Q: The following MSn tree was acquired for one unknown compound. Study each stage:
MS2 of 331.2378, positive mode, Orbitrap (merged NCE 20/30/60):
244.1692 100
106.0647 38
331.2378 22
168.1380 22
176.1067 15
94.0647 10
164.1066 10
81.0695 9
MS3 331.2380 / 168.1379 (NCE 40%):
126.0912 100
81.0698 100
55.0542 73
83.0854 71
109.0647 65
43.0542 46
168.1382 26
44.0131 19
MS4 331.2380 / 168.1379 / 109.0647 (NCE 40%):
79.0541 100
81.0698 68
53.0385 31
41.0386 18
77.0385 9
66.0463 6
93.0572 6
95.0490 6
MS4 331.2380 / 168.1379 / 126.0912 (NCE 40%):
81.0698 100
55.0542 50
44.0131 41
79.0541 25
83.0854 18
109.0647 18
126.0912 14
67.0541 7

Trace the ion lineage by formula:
C20H31N2O2+, minus C10H13NO gives C10H18NO+, minus C3H9N gives C7H9O+
C20H31N2O2+, minus C10H13NO gives C10H18NO+, minus C3H6 gives C7H12NO+
Question: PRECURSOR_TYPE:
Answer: [M+H]+
Question: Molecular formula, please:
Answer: C20H30N2O2
Question: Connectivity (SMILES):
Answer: CC(C)NC(=O)C1(c2ccc(NC(=O)C(C)C)cc2)CCCCC1
